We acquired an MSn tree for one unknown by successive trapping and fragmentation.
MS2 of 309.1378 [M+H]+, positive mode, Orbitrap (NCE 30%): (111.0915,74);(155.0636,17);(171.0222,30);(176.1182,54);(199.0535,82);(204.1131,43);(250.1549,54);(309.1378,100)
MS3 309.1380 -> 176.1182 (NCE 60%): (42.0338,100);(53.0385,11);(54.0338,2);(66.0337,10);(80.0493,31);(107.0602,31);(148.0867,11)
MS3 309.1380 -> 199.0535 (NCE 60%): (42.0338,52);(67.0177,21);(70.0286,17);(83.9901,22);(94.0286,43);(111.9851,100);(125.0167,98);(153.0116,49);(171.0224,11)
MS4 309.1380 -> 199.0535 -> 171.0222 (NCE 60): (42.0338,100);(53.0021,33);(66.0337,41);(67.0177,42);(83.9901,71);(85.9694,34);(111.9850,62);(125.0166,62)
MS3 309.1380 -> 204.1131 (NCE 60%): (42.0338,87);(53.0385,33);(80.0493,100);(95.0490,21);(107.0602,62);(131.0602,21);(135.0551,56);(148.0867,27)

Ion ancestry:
C14H21N4O2S+ -(C4H7NO2S)-> C10H14N3+
C14H21N4O2S+ -(C6H10N2)-> C8H11N2O2S+ -(C2H4)-> C6H7N2O2S+
C14H21N4O2S+ -(C3H7NOS)-> C11H14N3O+
formula: C14H20N4O2S
smiles: C1(c2cn(CC)nc2C)NC(=S)NC(C)=C1C(=O)OCC
